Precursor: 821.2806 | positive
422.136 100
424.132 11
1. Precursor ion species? [2M+Na]+
2. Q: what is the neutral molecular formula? C20H22ClN5O2
3. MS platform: Bruker timsTOF Pro 2
4. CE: 20 eV
5. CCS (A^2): 286.9
